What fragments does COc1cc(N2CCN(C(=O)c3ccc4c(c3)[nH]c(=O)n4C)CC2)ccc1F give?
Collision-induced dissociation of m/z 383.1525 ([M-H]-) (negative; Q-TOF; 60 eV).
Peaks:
strong (>30%): 228.078 146.049
medium (5-30%): 202.064 145.040 152.050 257.103 200.051 275.086 216.076 213.055 200.042 200.047 150.036 217.075 202.058
weak (<5%): 180.063
Ion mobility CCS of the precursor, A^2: 216.0
